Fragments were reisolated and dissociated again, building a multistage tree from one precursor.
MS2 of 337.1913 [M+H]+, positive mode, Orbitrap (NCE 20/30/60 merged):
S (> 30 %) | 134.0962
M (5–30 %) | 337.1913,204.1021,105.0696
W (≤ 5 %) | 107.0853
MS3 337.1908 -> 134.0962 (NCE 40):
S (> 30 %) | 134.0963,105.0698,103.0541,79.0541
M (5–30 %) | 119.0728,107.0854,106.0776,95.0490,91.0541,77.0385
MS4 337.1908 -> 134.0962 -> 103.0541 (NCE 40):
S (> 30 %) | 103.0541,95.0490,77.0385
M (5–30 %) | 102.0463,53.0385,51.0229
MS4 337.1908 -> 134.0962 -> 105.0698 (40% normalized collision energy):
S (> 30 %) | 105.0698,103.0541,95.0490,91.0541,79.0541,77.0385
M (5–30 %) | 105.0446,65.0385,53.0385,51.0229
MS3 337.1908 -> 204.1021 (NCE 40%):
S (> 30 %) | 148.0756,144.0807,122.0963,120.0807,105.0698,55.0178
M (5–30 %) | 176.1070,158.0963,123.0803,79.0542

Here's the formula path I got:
C21H25N2O2+ -(C12H13NO2)-> C9H12N+ -(CH5N)-> C8H7+
C21H25N2O2+ -(C12H13NO2)-> C9H12N+ -(CH3N)-> C8H9+
C21H25N2O2+ -(C9H11N)-> C12H14NO2+
{"formula": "C21H24N2O2", "smiles": "Cc1ccc(NC(=O)C2CC(=O)N(c3ccc(C)cc3C)C2)c(C)c1"}
